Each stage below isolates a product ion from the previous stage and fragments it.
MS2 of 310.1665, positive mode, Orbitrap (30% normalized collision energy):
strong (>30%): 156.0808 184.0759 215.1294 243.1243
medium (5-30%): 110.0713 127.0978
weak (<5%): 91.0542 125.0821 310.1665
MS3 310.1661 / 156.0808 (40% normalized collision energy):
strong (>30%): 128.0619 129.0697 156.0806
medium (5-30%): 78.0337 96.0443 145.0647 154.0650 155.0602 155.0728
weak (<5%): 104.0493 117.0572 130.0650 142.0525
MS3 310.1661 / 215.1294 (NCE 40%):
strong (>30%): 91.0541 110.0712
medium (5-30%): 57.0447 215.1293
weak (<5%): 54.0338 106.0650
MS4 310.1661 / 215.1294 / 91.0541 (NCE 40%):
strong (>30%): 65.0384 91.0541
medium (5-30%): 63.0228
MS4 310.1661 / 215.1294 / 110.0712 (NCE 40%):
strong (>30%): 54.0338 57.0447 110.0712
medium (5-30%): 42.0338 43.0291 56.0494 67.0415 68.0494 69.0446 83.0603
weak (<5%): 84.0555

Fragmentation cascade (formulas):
C17H20N5O+, minus C6H10N4O gives C11H10N+
C17H20N5O+, minus C5H5NO gives C12H15N4+, minus C5H8N4 gives C7H7+
C17H20N5O+, minus C5H5NO gives C12H15N4+, minus C7H7N gives C5H8N3+
adduct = [M+H]+
formula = C17H19N5O
smiles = Cn1cnc(CCNC(=O)C(c2ccccc2)n2cccc2)n1
name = N-[2-(1-methyl-1H-1,2,4-triazol-3-yl)ethyl]-2-phenyl-2-(1H-pyrrol-1-yl)acetamide
